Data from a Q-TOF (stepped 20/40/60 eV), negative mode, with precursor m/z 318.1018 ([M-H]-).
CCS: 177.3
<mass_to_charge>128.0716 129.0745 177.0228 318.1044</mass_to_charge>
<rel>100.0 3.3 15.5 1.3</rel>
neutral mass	319.1088
formula	C16H18ClN3O2
fragments	177.0228 C9H6ClN2-; 128.0716 C6H10NO2-
smiles	CC1(C(=O)O)CCN(Cc2c[nH]nc2-c2cccc(Cl)c2)C1
